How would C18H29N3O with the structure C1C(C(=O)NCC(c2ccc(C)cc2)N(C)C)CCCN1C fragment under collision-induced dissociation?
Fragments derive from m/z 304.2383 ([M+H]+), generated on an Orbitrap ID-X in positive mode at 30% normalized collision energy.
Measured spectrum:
strong (>30%): 98.096 [C6H12N+] 126.091 [C7H12NO+] 259.181 [C16H23N2O+]
weak (<5%): 58.065 [C3H8N+] 241.170 [C16H21N2+]
